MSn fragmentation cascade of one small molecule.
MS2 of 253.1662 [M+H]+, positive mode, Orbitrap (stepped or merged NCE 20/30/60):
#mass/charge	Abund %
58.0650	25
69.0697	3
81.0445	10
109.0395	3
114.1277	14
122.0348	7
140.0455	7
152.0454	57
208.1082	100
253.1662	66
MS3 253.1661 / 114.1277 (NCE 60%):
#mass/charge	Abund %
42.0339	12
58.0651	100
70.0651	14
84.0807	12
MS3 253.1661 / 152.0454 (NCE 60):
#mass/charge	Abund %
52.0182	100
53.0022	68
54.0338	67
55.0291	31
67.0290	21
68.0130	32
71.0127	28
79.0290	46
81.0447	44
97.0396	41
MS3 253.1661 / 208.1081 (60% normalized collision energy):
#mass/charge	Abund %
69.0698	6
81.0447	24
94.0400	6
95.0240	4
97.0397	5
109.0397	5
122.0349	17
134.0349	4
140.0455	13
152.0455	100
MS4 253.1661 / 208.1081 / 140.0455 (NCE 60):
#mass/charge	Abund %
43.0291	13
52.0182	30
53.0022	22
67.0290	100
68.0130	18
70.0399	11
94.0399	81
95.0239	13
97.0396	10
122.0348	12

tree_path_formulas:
C12H21N4O2+, minus C5H5N3O2 gives C7H16N+
C12H21N4O2+, minus C6H15N gives C6H6N3O2+
C12H21N4O2+, minus C2H7N gives C10H14N3O2+, minus C5H8 gives C5H6N3O2+
{"formula": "C12H20N4O2", "smiles": "CN(C)CC(C)(C)CNc1ncc(C(=O)O)cn1"}
